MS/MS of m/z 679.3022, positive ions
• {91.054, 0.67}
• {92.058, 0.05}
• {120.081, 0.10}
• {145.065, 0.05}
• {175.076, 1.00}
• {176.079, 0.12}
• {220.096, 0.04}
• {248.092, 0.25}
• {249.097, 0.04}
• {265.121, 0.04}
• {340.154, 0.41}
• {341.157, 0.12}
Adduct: [2M+H]+
Formula: C20H21NO4
Fragments: 340.154 C20H22NO4+; 248.092 C13H14NO4+; 175.076 C11H11O2+; 120.081 C8H10N+; 91.054 C7H7+
Groups: carboxylic acid, amide, benzene ring
Smiles: O=C(O)CN(Cc1ccccc1)C(=O)c1cccc(C2CCOC2)c1
Instrument: Bruker timsTOF Pro 2
Collision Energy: 40 eV
Ccs: 257.7
